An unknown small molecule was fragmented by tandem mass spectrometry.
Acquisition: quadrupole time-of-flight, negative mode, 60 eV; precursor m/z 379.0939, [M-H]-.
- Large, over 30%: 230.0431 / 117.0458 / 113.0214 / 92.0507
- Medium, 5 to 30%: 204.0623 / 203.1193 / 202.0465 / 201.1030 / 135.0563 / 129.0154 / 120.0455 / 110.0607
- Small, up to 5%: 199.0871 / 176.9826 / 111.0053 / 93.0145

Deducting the [M-H]- adduct from the precursor gives 379.0939 + 1.0073 = 380.1012 Da.
Candidates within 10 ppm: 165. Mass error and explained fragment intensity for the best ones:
C18H18F2N2O3S +1.5 ppm, 100%
C17H17FN2O7 -2.1 ppm, 100%
C12H20N4O8S +2.6 ppm, 100%
Fragment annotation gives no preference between C18H18F2N2O3S and C17H17FN2O7; C18H18F2N2O3S is the formula (+1.5 ppm, RDBE 10).
Key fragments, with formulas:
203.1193 C12H15N2O-, loss of C6H2F2O2S
201.1030 C12H13N2O-, loss of C6H4F2O2S
135.0563 C7H7N2O-, loss of C11H10F2O2S
120.0455 C7H6NO-, loss of C11H11F2NO2S
117.0458 C7H5N2-, loss of C11H12F2O3S
113.0214 C6H3F2-, loss of C12H14N2O3S
111.0053 C6HF2-, loss of C12H16N2O3S
110.0607 C6H8NO-, loss of C12H9F2NO2S
92.0507 C6H6N-, loss of C12H11F2NO3S
Cleavage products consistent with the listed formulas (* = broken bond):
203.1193 *Nc1ccccc1C(=O)N1CCCCC1
201.1030 *Nc1ccccc1C(=O)N1CCCCC1
120.0455 *Nc1ccccc1C(*)=O
113.0214 *c1ccc(F)cc1F
So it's O=C(c1ccccc1NS(=O)(=O)c1ccc(F)cc1F)N1CCCCC1, which fits C18H18F2N2O3S.
